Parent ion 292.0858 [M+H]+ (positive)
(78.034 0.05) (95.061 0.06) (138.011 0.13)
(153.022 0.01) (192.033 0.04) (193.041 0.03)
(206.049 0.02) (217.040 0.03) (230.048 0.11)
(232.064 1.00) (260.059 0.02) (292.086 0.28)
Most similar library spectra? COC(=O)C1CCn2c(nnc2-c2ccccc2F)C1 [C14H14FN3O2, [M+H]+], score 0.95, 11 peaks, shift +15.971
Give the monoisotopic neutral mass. 291.0775
Formula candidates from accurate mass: C6H16Cl2FN7O (+2.7 ppm), C14H14ClN3O2 (+3.7 ppm), C10H12F3N5S (+6.8 ppm), C17H10FN3O (-7.8 ppm); 42 CHNOPSFCl formulas within 10 ppm
Which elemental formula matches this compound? C14H14ClN3O2
Rings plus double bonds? 9
Annotation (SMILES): COC(=O)C1CCn2c(nnc2-c2cccc(Cl)c2)C1
Instrument: Bruker timsTOF Pro 2
Which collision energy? 40 eV
Collision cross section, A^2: 166.3
